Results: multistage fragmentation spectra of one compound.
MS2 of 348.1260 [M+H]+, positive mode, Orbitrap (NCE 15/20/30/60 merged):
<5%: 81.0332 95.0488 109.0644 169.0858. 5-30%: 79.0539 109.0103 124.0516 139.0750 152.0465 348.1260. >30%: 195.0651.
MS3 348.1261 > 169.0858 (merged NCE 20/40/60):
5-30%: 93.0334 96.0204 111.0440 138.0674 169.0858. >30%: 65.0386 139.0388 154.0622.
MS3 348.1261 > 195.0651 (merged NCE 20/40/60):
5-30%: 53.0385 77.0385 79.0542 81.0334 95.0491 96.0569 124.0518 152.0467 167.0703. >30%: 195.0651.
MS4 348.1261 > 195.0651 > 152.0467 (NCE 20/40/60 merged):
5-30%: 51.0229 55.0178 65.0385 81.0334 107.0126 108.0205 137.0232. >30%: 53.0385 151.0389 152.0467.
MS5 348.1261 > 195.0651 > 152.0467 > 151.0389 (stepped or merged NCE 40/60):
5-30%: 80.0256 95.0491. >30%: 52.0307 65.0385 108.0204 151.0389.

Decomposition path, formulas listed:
C18H22NO4S+ -(C9H9NOS)-> C9H13O3+
C18H22NO4S+ -(C8H11NS)-> C10H11O4+ -(C2H3O)-> C8H8O3+ -(H)-> C8H7O3+
{"formula": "C18H21NO4S", "smiles": "COc1cc(C(=O)NCC2(c3cccs3)CC2)cc(OC)c1OC"}
